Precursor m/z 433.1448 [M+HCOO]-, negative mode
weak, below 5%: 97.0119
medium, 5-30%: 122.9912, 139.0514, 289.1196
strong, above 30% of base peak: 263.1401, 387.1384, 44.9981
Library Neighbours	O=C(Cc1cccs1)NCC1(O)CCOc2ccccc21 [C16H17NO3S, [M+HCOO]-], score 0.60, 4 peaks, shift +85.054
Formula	C20H24N2O4S
Rdbe	10
Smiles	C(=O)(NCC(O)c1ccc(OC)cc1)C1CCCN1C(=O)Cc1cccs1
Instrument	Orbitrap ID-X
Collision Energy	NCE 20%
